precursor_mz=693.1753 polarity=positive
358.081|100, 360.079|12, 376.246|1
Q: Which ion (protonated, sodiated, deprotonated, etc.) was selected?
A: [2M+Na]+
Q: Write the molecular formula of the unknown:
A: C17H18ClNO4
Q: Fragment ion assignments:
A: 358.081 C17H18ClNNaO4+
Q: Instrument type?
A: Bruker timsTOF Pro 2
Q: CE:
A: 60 eV
Q: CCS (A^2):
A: 267.4
